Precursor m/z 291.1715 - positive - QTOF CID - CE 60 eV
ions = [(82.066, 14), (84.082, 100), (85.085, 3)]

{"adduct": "[M+H]+", "formula": "C16H22N2O3", "precursor_ion": "C16H23N2O3+", "fragments": "84.082 C5H10N+; 82.066 C5H8N+", "smiles": "COC(=O)C(Cc1ccccc1)NC(=O)C1CCCN1C", "name": "methyl 2-{[(2S)-1-methylpyrrolidin-2-yl]formamido}-3-phenylpropanoate"}
